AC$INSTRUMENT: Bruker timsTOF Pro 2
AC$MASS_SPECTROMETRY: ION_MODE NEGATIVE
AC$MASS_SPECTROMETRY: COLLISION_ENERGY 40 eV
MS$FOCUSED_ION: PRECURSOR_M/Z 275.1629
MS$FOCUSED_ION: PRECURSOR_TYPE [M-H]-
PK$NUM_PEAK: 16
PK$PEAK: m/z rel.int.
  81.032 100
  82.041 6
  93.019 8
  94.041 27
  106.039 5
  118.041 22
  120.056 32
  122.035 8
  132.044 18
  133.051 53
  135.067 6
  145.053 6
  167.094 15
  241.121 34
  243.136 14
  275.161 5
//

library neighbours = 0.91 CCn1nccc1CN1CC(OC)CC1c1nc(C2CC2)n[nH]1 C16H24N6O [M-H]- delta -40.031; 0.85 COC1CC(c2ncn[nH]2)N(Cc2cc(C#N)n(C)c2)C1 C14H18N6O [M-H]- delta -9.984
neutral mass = 276.1699
formula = C13H20N6O
fragments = 241.121 C12H13N6-; 133.051 C6H5N4-; 81.032 C5H5O-
rdbe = 7
smiles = CCn1nccc1CN1CC(OC)CC1c1ncn[nH]1
